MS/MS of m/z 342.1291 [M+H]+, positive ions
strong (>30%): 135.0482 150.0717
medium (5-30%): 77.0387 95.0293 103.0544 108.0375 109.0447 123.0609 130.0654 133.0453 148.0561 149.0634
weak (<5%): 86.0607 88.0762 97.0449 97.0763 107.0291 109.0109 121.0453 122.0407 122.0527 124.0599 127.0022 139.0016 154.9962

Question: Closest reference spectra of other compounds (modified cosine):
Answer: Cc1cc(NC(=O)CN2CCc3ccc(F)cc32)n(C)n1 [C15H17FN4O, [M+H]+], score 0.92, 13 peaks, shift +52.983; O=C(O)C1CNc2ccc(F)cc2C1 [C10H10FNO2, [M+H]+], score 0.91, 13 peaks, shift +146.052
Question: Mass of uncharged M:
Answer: 341.1209
Question: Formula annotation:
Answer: C15H20FN3O3S
Question: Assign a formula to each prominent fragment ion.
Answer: 150.0717 C9H9FN+; 148.0561 C9H7FN+; 133.0453 C9H6F+; 130.0654 C9H8N+; 123.0609 C8H8F+; 108.0375 C7H5F+; 103.0544 C8H7+; 77.0387 C6H5+
Question: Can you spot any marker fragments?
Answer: 109.0447 = fluorobenzyl, 77.0387 = phenyl
Question: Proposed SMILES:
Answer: COCCN(CCC#N)S(=O)(=O)N1CCc2cc(F)ccc2C1
Question: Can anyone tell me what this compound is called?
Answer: 3-{[(6-fluoro-1,2,3,4-tetrahydroisoquinolin-2-yl)sulfonyl](2-methoxyethyl)amino}propanenitrile
Question: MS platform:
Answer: Bruker timsTOF Pro 2
Question: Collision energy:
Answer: 60 eV
Question: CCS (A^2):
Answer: 168.3
